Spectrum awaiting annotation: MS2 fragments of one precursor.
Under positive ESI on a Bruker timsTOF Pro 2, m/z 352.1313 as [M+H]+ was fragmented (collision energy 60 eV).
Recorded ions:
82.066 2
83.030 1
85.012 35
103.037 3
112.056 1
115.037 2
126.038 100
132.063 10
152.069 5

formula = C14H20F3N3O2S
smiles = COC1(C(F)(F)F)CCN(C(=O)NC(C)c2csc(C)n2)CC1
